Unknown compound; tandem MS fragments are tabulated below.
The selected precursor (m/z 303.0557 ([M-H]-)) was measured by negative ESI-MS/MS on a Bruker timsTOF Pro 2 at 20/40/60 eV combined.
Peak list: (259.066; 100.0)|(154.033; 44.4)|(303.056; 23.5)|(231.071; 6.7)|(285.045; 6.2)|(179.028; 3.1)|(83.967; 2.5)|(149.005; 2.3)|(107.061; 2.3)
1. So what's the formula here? C13H12N4O3S
2. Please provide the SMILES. O=C(O)C1CCCN1C(=O)c1csc(-c2cnccn2)n1
